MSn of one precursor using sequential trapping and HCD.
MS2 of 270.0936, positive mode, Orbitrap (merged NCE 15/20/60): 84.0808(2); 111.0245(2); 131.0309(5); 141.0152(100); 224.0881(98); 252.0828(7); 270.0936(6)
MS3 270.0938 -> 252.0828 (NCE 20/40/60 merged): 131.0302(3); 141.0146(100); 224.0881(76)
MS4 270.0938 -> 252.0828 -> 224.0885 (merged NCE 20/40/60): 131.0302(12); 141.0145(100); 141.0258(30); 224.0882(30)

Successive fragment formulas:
C13H14F2NO3+ -(H2O)-> C13H12F2NO2+ -(CO)-> C12H12F2NO+
adduct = [M+H]+
formula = C13H13F2NO3
smiles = O=C(NC1(C(=O)O)CCCC1)c1cc(F)ccc1F
